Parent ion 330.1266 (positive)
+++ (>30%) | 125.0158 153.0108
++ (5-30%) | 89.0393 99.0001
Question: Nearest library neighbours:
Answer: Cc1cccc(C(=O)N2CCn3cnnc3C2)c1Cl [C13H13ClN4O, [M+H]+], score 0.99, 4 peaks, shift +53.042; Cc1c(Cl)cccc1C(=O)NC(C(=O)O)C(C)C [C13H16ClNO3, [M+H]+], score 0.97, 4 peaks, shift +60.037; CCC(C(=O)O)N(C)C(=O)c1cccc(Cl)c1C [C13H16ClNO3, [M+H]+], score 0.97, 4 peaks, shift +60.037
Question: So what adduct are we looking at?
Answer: [M+H-NH3]+
Question: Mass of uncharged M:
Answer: 346.1448
Question: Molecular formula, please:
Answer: C19H23ClN2O2
Question: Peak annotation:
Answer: 153.0108 C8H6ClO+; 125.0158 C7H6Cl+; 89.0393 C7H5+
Question: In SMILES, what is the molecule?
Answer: C1C2CC3CC1CC(C2)C3(NC(=O)c1ccc(C)cc1Cl)C(N)=O
Question: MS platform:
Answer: Bruker timsTOF Pro 2
Question: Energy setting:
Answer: 60 eV
Question: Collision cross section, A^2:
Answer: 172.9
